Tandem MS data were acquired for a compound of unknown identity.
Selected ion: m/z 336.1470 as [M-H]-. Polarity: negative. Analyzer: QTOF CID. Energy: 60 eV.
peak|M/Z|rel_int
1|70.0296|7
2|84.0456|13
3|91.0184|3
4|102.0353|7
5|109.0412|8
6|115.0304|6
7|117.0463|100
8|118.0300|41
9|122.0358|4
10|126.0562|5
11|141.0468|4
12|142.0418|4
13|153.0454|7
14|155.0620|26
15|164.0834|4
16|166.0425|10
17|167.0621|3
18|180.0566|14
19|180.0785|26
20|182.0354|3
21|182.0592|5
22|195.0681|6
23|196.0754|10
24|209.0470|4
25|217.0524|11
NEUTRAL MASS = 337.1539
PRECURSOR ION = C18H18N5O2-
FRAGMENTS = 217.0524 C13H5N4-; 180.0566 C11H6N3-; 166.0425 C10H4N3-; 155.0620 C10H7N2-; 117.0463 C7H5N2-; 109.0412 C5H5N2O-; 84.0456 C4H6NO-; 70.0296 C3H4NO-
FORMULA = C18H19N5O2
RDBE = 12
GROUPS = amide, lactam, nitrile, benzene ring, pyrazole
SMILES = c1(C#N)cccc(-n2nc(NC(=O)C3(C)CCC(=O)NC3)cc2C)c1
